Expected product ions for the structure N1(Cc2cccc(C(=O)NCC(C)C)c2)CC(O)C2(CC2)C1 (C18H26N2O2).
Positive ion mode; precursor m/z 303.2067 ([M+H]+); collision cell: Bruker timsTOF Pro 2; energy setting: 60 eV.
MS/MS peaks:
strong at m/z 91.0555 [C7H7+] / 119.0500 [C8H7O+].
medium at m/z 90.0474 [C7H6+] / 118.0422 [C8H6O+] / 134.0609 [C8H8NO+] / 106.0661 [C7H8N+].
weak at m/z 89.0401 [C7H5+] / 77.0402 [C6H5+].
CCS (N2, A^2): 186.7
